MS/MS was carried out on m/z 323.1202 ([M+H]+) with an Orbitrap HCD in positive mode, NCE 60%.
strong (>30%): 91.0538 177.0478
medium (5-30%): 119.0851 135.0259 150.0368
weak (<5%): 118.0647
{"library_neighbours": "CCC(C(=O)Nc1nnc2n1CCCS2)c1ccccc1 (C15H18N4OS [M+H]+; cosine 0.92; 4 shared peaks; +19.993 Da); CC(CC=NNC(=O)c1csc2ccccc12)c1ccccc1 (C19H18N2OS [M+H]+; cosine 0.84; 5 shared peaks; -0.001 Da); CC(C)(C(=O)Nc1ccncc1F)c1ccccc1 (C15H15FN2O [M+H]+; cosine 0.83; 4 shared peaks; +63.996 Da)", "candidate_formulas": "C21H19ClO (+1.5 ppm), C19H18N2OS (-3.3 ppm), C9H13F3N8O2 (+4.9 ppm); 31 CHNOPSFCl formulas within 5 ppm", "formula": "C19H18N2OS", "groups": "amide; benzene ring; thiazole", "smiles": "CCC(C(=O)Nc1nc(-c2ccccc2)cs1)c1ccccc1"}
